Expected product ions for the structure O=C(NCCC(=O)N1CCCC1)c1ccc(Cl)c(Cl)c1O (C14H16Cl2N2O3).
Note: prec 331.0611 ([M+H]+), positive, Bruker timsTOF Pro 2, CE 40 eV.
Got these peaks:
72.081 157 C4H10N+
98.060 56 C5H8NO+
114.092 21 C6H12NO+
126.092 484 C7H12NO+
132.961 38 C5H3Cl2+
143.118 108 C7H15N2O+
188.951 999 C7H3Cl2O2+
217.978 30 C8H6Cl2NO2+
Collision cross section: 174.1
